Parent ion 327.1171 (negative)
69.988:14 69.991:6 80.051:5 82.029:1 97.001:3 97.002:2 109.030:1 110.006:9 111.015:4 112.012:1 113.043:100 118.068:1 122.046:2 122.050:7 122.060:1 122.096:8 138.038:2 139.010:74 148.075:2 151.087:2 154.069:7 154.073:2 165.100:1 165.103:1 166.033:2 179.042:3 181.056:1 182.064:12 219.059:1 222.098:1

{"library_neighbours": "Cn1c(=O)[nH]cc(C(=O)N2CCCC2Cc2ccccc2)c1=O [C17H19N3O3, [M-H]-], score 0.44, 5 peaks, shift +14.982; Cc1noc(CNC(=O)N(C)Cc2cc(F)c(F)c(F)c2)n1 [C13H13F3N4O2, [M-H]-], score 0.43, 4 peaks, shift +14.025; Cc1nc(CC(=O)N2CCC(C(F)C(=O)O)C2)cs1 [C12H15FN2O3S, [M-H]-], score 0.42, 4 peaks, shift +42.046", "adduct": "[M-H]-", "candidate_formulas": "C15H18F2N2O4 (+2.8 ppm), C15H21FN2O3S (-4.0 ppm), C10H19ClF2N6O2 (+5.4 ppm), C10H18F6N2O3 (+6.7 ppm), C15H21ClF4O (+8.1 ppm); 60 CHNOPSFCl formulas within 10 ppm", "formula": "C15H21FN2O3S", "fragments": "182.064 C9H12NOS-; 154.069 C8H12NS-; 139.010 C6H5NOS-; 110.006 C5H4NS-; 80.051 C5H6N-", "rdbe": "6", "smiles": "Cc1nc(CC(C)C)c(C(=O)N2CCC(CF)(C(=O)O)C2)s1", "instrument": "Bruker timsTOF Pro 2", "collision_energy": "60 eV", "ccs": "178.9"}
